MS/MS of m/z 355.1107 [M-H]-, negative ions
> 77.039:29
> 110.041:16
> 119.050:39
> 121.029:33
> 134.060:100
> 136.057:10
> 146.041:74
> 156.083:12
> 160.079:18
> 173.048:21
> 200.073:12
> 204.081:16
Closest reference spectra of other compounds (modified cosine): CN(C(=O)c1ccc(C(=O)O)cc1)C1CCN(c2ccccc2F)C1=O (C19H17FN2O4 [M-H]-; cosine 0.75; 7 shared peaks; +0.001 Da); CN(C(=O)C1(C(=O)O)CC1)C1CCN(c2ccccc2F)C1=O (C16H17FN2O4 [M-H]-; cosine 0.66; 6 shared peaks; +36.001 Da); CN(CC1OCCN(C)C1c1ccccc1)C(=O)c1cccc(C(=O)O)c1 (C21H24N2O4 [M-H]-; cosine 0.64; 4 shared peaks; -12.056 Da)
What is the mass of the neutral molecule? 356.1172
Which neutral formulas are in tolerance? C19H17FN2O4 (+2.1 ppm), C22H16N2O3 (+5.3 ppm), C11H22Cl2F4N4 (+6.2 ppm), C9H18ClF5N6O (+8.1 ppm); 99 CHNOPSFCl formulas within 10 ppm
Give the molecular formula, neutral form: C19H17FN2O4
Compound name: 3-{[1-(2-fluorophenyl)-2-oxopyrrolidin-3-yl](methyl)carbamoyl}benzoic acid
Which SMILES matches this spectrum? CN(C(=O)c1cccc(C(=O)O)c1)C1CCN(c2ccccc2F)C1=O
MS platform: Bruker timsTOF Pro 2
Energy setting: 40 eV
CCS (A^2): 191.7
